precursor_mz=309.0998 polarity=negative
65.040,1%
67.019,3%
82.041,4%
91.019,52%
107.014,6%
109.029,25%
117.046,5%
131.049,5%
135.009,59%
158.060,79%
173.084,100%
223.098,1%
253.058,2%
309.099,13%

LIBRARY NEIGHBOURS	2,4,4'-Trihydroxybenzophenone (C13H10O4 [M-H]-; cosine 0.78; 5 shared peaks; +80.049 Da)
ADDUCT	[M-H]-
FORMULA	C16H14N4O3
SMILES	Cn1cnc(-c2cccc(NC(=O)c3ccc(O)cc3O)c2)n1
INSTRUMENT	Bruker timsTOF Pro 2
COLLISION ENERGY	40 eV
CCS	179.6
